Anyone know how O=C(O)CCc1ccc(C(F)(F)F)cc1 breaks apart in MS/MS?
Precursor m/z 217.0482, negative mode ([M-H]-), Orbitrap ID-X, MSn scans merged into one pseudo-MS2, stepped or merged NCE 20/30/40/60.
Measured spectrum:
s [above 30% of base peak]	145.0268 [C7H4F3-]	217.0479 [C10H8F3O2-]	173.0580 [C9H8F3-]	153.0518 [C9H7F2-]	68.9956 [CF3-]
m [5-30%]	133.0457 [C9H6F-]	113.0395 [C9H5-]	134.0357
